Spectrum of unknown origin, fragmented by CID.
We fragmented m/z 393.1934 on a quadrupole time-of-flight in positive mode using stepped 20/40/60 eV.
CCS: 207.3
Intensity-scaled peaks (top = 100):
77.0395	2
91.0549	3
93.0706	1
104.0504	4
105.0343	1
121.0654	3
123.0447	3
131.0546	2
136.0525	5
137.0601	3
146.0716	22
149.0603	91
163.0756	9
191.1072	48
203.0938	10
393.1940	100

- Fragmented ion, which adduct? [M+H]+
- Monoisotopic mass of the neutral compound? 392.1848
- Precursor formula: C22H25N4O3+
- Product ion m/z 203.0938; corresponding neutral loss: C12H14O2
- Which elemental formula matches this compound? C22H24N4O3
- Key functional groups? amide, benzene ring
- Annotated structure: CC(C)C(NC(=O)Cn1cnc(-c2ccccc2)n1)c1ccc2c(c1)OCCO2
